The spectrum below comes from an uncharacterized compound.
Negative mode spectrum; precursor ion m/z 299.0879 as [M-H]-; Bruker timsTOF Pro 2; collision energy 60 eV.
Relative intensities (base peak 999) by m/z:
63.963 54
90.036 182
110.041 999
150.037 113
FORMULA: C13H17FN2O3S
SMILES: CN(CC(=O)Nc1cccc(F)c1)C1CCS(=O)(=O)C1
NAME: 2-[(1,1-dioxo-1lambda6-thiolan-3-yl)(methyl)amino]-N-(3-fluorophenyl)acetamide
